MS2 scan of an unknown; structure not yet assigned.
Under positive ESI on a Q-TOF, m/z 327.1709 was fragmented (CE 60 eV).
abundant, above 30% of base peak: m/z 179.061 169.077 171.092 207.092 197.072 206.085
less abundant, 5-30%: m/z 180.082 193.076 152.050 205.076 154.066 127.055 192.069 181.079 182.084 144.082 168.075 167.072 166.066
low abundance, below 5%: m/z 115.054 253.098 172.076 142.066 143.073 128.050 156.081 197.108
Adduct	[M+H]+
Neutral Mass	326.1630
Precursor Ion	C19H23N2O3+
Fragments	179.061 C12H7N2+; 171.092 C11H11N2+; 169.077 C11H9N2+
Formula	C19H22N2O3
Rdbe	10
Groups	ester; amide; benzene ring; pyridine
Smiles	CC(C)(C)OC(=O)CCC(=O)Nc1ccccc1-c1ccncc1
